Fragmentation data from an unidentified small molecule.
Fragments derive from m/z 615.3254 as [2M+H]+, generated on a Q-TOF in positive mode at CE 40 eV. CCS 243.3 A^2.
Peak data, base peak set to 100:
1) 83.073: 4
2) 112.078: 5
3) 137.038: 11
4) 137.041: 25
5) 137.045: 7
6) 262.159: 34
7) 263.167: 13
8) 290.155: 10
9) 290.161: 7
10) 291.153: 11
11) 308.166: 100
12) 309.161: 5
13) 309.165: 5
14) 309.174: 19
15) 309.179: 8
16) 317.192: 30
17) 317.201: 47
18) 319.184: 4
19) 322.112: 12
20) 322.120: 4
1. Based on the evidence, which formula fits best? C17H22FNO3
2. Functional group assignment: carboxylic acid; amide; benzene ring; piperidine; aryl fluoride
3. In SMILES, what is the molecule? Cc1cc(C(=O)N2CCCC(C(C)(C)C(=O)O)C2)ccc1F
4. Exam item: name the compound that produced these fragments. 2-[1-(4-fluoro-3-methylbenzoyl)piperidin-3-yl]-2-methylpropanoic acid
